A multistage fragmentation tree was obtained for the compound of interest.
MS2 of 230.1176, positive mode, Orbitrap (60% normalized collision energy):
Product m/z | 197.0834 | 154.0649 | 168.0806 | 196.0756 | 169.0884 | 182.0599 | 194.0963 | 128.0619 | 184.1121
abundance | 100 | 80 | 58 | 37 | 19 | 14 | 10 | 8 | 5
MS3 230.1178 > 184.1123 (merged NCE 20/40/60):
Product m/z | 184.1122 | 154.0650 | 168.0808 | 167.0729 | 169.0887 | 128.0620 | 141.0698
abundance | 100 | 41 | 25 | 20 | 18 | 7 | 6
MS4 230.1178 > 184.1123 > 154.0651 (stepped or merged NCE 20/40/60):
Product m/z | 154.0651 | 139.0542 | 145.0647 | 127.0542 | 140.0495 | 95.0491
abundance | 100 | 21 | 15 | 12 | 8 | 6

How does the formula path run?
C14H16NO2+ -(CH2O2)-> C13H14N+ -(C2H6)-> C11H8N+
Question: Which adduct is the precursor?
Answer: [M+H]+
Question: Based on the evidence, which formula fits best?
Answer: C14H15NO2
Question: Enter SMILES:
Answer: C(=O)(O)c1cc(C)ccc1-n1c(C)ccc1C
